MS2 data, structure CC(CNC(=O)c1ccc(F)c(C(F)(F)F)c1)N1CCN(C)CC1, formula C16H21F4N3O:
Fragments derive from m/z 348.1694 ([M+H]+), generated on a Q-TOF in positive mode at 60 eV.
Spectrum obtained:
ion 101.107: 27; ion 163.017: 832; ion 191.012: 1000
